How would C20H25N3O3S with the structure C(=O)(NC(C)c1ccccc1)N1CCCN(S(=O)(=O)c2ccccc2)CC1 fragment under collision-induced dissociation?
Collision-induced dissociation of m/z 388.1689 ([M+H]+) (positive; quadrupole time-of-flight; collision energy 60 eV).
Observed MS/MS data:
LARGE [30-100%]	77.039 [C6H5+] 99.092 [C5H11N2+] 105.071 [C8H9+]
MEDIUM [5-30%]	68.050 [C4H6N+] 70.065 [C4H8N+] 79.055 [C6H7+] 85.076 [C4H9N2+] 103.055 [C8H7+] 141.001 [C6H5O2S+] 184.043 [C8H10NO2S+] 241.101
SMALL [0-5%]	69.057 [C4H7N+] 82.065 [C5H8N+] 125.007 [C6H5OS+] 126.079 [C6H10N2O+] 142.996 170.028 [C7H8NO2S+] 213.069 [C9H13N2O2S+]
